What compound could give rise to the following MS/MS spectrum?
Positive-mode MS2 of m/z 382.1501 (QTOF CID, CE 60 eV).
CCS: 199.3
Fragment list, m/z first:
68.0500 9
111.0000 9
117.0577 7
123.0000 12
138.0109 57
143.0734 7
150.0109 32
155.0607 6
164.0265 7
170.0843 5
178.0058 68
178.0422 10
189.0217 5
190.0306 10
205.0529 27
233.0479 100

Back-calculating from [M+H]+, 382.1501 - 1.0073 yields a neutral mass of 381.1428 Da.
Taking C19H22ClF2N3O from the 98 candidates at 10 ppm (+2.3 ppm error, RDBE 9).
Main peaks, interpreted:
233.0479 C12H10ClN2O+, loss of C7H13F2N
205.0529 C11H10ClN2+, loss of C8H13F2NO
189.0217 C10H6ClN2+, loss of C9H17F2NO
155.0607 C10H7N2+, loss of C9H16ClF2NO
111.0000 C6H4Cl+, loss of C13H19F2N3O
68.0500 C4H6N+, loss of C15H17ClF2N2O
It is 2-(4-chlorophenyl)-N-(4,4-difluorocyclohexyl)-5-ethyl-N-methyl-1H-imidazole-4-carboxamide, C19H22ClF2N3O; SMILES string CCc1[nH]c(-c2ccc(Cl)cc2)nc1C(=O)N(C)C1CCC(F)(F)CC1.
